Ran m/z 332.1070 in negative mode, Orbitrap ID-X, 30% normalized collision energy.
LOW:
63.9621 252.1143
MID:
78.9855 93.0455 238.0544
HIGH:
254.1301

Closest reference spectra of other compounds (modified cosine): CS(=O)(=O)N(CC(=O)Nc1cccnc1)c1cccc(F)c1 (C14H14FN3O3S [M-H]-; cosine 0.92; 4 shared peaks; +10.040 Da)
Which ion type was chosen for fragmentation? [M-H]-
Neutral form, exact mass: 333.1147
Candidate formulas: C16H19N3O3S (-1.3 ppm), C9H22ClFN5O3P (+3.0 ppm), C16H17ClFN5 (-4.1 ppm); 34 CHNOPSFCl formulas within 5 ppm
Candidate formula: C16H19N3O3S
Precursor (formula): C16H18N3O3S-
Note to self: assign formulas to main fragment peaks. 254.1301 C15H16N3O-, 238.0544 C11H12NO3S-, 93.0455 C5H5N2-, 78.9855 CH3O2S-
Structure, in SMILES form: Cc1ccc(C)c(N(CC(=O)Nc2cccnc2)S(C)(=O)=O)c1
